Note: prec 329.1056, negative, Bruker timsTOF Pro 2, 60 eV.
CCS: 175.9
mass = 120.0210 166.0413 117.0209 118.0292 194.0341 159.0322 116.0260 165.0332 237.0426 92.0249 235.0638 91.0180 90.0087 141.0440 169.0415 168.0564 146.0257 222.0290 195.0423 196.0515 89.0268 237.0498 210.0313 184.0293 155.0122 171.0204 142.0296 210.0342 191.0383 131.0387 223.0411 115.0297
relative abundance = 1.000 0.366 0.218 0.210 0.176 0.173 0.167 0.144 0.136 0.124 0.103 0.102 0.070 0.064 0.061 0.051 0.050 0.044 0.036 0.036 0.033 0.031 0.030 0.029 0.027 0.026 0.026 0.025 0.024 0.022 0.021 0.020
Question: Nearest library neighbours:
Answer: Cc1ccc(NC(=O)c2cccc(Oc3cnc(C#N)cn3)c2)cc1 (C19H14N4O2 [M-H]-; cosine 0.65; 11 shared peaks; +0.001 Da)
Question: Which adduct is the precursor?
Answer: [M-H]-
Question: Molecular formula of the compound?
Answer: C19H14N4O2
Question: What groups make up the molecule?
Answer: amide, nitrile, benzene ring
Question: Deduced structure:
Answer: N#Cc1cnc(Oc2cccc(C(=O)NCc3ccccc3)c2)cn1
